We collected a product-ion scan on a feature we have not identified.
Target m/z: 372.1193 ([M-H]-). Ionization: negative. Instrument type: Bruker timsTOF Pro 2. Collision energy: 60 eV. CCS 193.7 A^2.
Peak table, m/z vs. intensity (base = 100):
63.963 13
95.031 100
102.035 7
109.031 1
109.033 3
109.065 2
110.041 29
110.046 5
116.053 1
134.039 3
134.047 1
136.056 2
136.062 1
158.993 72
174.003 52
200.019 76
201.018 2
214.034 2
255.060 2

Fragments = 200.019 C8H7FNO2S-, 158.993 C6H4FO2S-, 95.031 C6H4F-
Formula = C19H20FN3O2S
Rdbe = 11
Groups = tertiary amine, nitrile, sulfonamide, benzene ring, piperidine, aryl fluoride
Smiles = N#Cc1ccccc1CN1CCC(NS(=O)(=O)c2ccc(F)cc2)CC1
